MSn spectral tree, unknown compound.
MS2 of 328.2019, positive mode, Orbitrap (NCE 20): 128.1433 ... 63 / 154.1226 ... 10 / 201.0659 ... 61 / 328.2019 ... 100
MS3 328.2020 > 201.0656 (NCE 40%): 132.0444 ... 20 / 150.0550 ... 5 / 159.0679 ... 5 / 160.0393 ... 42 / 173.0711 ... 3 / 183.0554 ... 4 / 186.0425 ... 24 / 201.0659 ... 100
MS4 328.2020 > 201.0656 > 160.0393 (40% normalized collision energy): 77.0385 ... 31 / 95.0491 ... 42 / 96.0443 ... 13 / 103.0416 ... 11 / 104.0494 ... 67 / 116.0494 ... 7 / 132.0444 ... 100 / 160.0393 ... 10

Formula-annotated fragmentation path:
C19H26N3O2+ -(C8H17N)-> C11H9N2O2+ -(C2H3N)-> C9H6NO2+
adduct	[M+H]+
formula	C19H25N3O2
smiles	c1(NC(=O)N2CCC(C(C)(C)C)C2)ccc2ccn(C)c(=O)c2c1
